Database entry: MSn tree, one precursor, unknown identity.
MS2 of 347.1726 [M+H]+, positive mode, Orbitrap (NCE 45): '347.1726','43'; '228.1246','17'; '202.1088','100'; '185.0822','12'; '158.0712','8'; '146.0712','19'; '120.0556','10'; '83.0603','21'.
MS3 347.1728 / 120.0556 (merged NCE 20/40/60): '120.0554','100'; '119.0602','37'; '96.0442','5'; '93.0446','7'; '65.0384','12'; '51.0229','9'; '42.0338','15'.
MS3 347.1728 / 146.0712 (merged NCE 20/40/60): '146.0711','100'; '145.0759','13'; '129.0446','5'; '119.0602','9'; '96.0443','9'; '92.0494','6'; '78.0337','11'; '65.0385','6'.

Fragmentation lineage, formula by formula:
C18H19N8+, minus C12H13N5 gives C6H6N3+
C18H19N8+, minus C10H11N5 gives C8H8N3+
1. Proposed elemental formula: C18H18N8
2. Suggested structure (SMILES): Cc1ccn(-c2ccc(N3CCN(c4cccnc4C#N)CC3)nn2)n1
